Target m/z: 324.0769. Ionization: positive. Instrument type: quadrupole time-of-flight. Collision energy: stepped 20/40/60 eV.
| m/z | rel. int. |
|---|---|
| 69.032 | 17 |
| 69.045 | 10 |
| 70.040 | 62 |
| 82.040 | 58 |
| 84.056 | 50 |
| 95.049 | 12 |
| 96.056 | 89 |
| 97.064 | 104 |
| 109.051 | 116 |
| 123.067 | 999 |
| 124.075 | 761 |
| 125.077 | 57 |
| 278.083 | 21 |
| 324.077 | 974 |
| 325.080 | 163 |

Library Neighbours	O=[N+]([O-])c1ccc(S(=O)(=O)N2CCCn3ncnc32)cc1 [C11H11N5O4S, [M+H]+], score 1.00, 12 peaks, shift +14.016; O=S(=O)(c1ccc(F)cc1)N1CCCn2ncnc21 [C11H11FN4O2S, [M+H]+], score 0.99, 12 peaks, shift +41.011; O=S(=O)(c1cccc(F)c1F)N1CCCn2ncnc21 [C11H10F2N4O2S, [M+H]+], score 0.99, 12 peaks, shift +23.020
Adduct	[M+H]+
Neutral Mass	323.0688
Candidate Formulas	C11H11FN7O2P (+0.1 ppm), C10H7F2N9O2 (+1.7 ppm), C17H13ClF3N (+2.4 ppm), C12H13N5O4S (+2.5 ppm); 77 CHNOPSFCl formulas within 10 ppm
Formula	C12H13N5O4S
Smiles	Cc1c([N+](=O)[O-])cccc1S(=O)(=O)N1CCCn2ncnc21
